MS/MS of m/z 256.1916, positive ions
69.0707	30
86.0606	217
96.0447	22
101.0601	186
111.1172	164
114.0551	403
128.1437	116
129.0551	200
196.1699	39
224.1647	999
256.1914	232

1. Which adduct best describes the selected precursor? [M+H]+
2. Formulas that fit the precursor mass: C14H25NO3 (+3.4 ppm), C12H22FN5 (-6.3 ppm), C7H22FN7O2 (+9.5 ppm)
3. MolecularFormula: C14H25NO3
4. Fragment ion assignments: 224.1647 C13H22NO2+; 114.0551 C5H8NO2+; 86.0606 C4H8NO+
5. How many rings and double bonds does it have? 3
6. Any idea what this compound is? methyl 4-[(4,4-dimethylcyclohexyl)carbamoyl]butanoate
7. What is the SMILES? COC(=O)CCCC(=O)NC1CCC(C)(C)CC1
8. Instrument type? Bruker timsTOF Pro 2
9. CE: stepped 20/40/60 eV
10. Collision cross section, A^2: 164.7
